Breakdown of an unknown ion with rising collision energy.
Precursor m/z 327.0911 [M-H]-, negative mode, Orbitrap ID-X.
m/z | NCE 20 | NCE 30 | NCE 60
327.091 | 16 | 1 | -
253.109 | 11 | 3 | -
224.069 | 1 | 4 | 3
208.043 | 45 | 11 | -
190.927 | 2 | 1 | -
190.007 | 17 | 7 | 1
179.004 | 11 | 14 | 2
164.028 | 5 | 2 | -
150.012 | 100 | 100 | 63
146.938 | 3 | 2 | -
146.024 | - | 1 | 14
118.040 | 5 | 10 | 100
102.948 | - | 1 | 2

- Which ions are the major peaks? 190.007 C8H4N3OS-; 118.040 C6H4N3-
- So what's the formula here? C16H16N4O2S
- Can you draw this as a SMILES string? CCOc1ccc(NC(=O)CSc2nnc3ccccn23)cc1
